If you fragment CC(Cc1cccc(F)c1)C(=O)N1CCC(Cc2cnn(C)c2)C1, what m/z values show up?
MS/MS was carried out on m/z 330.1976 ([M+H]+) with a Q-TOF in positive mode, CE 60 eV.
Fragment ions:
109.0455:100 95.0614:24 83.0300:7 126.0923:6 147.0927:5 149.1080:4 166.1345:3 137.1083:3 121.0779:3 97.0768:3 164.1196:3 123.0924:2 133.0771:2 82.0658:2 135.0921:2
CCS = 171.1
